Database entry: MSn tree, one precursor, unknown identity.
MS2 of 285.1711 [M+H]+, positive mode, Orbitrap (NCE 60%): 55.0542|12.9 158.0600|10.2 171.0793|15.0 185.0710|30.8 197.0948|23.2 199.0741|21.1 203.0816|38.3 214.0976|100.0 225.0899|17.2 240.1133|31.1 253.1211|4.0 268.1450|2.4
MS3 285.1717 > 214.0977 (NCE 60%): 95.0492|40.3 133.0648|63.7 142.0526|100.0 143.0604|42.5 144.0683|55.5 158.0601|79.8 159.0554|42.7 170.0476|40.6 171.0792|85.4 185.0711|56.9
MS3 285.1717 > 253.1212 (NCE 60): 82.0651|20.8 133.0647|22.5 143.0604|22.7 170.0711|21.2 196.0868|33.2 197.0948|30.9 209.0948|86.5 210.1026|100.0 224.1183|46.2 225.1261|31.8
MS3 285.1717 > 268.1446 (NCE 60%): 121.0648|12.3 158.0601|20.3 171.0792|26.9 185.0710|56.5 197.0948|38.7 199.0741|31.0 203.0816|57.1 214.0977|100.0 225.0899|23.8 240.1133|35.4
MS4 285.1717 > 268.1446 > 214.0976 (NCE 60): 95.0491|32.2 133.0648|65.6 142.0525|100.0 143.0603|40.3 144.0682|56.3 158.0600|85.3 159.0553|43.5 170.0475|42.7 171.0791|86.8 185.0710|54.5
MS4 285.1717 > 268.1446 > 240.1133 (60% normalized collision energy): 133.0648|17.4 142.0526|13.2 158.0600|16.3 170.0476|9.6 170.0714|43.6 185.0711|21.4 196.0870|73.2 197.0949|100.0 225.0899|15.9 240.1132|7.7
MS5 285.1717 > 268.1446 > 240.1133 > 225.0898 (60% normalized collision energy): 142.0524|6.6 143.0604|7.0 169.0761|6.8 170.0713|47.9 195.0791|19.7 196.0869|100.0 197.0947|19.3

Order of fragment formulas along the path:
C16H21N4O+ -(C4H9N)-> C12H12N3O+
C16H21N4O+ -(CH6N)-> C15H15N3O+
C16H21N4O+ -(H3N)-> C16H18N3O+ -(C4H6)-> C12H12N3O+
C16H21N4O+ -(H3N)-> C16H18N3O+ -(C2H4)-> C14H14N3O+ -(CH3)-> C13H11N3O+
Question: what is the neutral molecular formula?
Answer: C16H20N4O
Question: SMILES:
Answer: C1CN(c2nccc(-c3ccc(OC)cc3)n2)CCC1N
Question: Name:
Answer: 1-[4-(4-methoxyphenyl)pyrimidin-2-yl]piperidin-4-amine
